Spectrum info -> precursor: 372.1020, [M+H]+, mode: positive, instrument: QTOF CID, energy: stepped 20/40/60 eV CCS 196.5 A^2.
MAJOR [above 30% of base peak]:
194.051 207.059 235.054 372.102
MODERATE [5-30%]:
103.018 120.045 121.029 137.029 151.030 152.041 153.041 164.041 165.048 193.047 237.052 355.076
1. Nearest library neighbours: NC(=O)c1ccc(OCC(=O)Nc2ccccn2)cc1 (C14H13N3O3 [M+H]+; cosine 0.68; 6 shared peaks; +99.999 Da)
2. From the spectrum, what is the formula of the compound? C18H17N3O4S
3. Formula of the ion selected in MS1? C18H18N3O4S+
4. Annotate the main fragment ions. 355.076 C18H15N2O4S+; 235.054 C11H11N2O2S+; 207.059 C10H11N2OS+; 194.051 C9H10N2OS+; 165.048 C8H9N2S+; 164.041 C8H8N2S+; 152.041 C7H8N2S+; 103.018 C7H3O+
5. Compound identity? 4-({[4-(2,5-dimethylfuran-3-yl)-1,3-thiazol-2-yl]carbamoyl}methoxy)benzamide
6. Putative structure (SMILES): Cc1cc(-c2csc(NC(=O)COc3ccc(C(N)=O)cc3)n2)c(C)o1
